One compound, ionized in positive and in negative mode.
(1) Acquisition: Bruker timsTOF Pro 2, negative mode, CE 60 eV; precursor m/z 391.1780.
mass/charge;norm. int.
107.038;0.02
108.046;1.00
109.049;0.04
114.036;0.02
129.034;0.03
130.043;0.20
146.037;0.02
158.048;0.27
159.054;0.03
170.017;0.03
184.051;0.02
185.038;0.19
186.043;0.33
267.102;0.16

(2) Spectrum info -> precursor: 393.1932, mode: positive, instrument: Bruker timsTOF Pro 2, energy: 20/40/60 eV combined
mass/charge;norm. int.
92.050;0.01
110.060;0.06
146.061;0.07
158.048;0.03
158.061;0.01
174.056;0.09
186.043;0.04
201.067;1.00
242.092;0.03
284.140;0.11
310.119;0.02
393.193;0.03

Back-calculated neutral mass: 392.1853 from 391.1780 as [M-H]-; 392.1859 from 393.1932 as [M+H]+.
1. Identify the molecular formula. C22H24N4O3
2. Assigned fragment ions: from the [M+H]+ precursor, 284.140 C16H18N3O2+, 201.067 C11H9N2O2+, 174.056 C10H8NO2+, 146.061 C9H8NO+, 110.060 C6H8NO+
3. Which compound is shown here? 2-({1-[3-(4-methoxyphenyl)-1H-pyrazole-4-carbonyl]piperidin-4-yl}oxy)-5-methylpyridine
4. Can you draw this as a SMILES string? COc1ccc(-c2n[nH]cc2C(=O)N2CCC(Oc3ccc(C)cn3)CC2)cc1
